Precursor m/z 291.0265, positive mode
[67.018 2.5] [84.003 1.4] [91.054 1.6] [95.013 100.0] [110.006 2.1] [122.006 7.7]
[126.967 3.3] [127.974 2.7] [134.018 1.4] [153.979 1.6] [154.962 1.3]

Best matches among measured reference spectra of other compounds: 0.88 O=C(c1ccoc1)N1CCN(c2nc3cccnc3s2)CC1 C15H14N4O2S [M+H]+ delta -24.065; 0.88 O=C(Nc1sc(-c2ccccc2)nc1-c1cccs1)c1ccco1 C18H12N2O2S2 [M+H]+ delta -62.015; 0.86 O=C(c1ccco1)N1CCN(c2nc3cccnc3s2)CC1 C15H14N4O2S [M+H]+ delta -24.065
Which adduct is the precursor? [M+H]+
Which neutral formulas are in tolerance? C13H10N2O2S2 (+2.9 ppm), C7H12FO9P (-3.7 ppm), C8H8F2N6S2 (-9.5 ppm); 65 CHNOPSFCl formulas within 10 ppm
Chemical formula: C13H10N2O2S2
Main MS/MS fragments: 95.013 C5H3O2+
Enter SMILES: Cc1nc(-c2cccs2)c(NC(=O)c2ccco2)s1
Which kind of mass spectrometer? Bruker timsTOF Pro 2
Collision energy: 60 eV
CCS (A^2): 161.8
